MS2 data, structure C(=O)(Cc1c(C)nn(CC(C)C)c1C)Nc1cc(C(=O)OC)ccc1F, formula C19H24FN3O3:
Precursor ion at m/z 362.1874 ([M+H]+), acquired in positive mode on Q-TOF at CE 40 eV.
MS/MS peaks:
109.0765 : 100, 274.0993 : 44, 306.1253 : 18, 165.1392 : 13, 135.0559 : 8, 218.1090 : 5, 254.0928 : 4, 362.1882 : 4, 138.0356 : 4, 246.1040 : 3, 137.0715 : 3, 226.0982 : 2
